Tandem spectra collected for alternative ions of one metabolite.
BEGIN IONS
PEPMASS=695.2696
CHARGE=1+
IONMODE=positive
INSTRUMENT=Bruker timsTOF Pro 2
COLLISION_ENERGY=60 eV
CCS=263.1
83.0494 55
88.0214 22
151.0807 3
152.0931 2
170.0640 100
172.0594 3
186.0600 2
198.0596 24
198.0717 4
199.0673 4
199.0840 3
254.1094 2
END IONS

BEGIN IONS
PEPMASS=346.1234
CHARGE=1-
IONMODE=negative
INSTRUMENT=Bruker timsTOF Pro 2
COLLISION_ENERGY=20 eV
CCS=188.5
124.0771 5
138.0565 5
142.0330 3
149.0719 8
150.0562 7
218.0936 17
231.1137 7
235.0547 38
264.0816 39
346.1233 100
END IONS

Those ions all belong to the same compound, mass 347.1312 from 695.2696 as [2M+H]+; 347.1307 from 346.1234 as [M-H]-.
FORMULA	C17H21N3O3S
FRAGMENTS	from the [2M+H]+ precursor, 198.0596 C9H12NO2S+, 170.0640 C8H12NOS+, 88.0214 C3H6NS+, 83.0494 C5H7O+
SMILES	NC(=O)Cc1ccc(NC(=O)C2CSCN2C(=O)C2CCC2)cc1
